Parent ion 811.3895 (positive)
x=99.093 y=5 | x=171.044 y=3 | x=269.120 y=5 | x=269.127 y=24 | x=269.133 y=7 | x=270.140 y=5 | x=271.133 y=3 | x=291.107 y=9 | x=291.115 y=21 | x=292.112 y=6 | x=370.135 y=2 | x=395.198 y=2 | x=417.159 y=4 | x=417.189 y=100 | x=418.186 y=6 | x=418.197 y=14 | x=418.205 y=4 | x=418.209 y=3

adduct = [2M+Na]+
formula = C22H26N4O3
fragments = 417.189 C22H26N4NaO3+; 99.093 C5H11N2+
rdbe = 12
smiles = CC(C)(C)c1nc(CN2CCN(C(=O)c3cc4ccccc4cc3O)CC2)no1
instrument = Bruker timsTOF Pro 2
collision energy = 40 eV
ccs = 277.4
